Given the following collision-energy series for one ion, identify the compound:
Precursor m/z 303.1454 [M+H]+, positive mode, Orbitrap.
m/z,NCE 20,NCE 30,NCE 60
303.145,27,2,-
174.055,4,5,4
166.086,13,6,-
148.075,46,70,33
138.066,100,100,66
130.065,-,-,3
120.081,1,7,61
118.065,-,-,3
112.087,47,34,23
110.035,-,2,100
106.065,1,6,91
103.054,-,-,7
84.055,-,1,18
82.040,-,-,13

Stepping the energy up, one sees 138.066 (C6H8N3O+) lose its lead to 110.035 (C4H4N3O+).
1. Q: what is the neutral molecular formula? C15H18N4O3
2. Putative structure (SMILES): CCn1ccc(NC(=O)Nc2cccc(CCC(=O)O)c2)n1
